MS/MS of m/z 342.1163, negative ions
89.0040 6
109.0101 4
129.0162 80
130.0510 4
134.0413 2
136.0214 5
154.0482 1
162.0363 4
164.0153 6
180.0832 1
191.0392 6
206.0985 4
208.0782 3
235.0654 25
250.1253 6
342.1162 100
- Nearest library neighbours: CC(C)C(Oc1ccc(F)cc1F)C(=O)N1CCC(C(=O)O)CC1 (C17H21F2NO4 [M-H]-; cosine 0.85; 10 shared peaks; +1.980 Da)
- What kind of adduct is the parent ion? [M-H]-
- Formula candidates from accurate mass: C16H19F2NO5 (+1.3 ppm), C11H23ClFN5O2S (-2.7 ppm), C15H23ClN3O2P (+5.6 ppm); 65 CHNOPSFCl formulas within 10 ppm
- Determine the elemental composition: C16H19F2NO5
- Elemental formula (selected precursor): C16H18F2NO5-
- Annotation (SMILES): CC(C)C(Oc1ccc(F)cc1F)C(=O)N1CCOC(C(=O)O)C1
- Instrument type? Bruker timsTOF Pro 2
- Collision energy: 20/40/60 eV combined
- CCS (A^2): 175.2
